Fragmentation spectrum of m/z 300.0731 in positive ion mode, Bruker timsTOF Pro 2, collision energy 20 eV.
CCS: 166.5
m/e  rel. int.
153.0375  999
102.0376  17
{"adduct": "[M+H]+", "formula": "C13H17NO3S2", "precursor_ion": "C13H18NO3S2+", "rdbe": "6", "groups": "carboxylic acid; amide; thioether; thiophene", "smiles": "CCc1cc(C(=O)NC2(C(=O)O)CCSC2)sc1C", "name": "3-(4-ethyl-5-methylthiophene-2-amido)thiolane-3-carboxylic acid"}
